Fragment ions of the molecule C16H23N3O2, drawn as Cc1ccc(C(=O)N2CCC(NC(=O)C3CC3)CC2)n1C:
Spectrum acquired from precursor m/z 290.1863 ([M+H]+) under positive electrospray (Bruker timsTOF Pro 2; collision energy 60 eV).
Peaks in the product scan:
mass: 67.0546; 77.0388; 78.0340; 92.0494; 93.0580; 94.0655; 122.0606
I: 10; 8; 4; 3; 7; 34; 100
ion: C5H7+; C6H5+; C5H4N+; C6H6N+; C6H7N+; C6H8N+; C7H8NO+
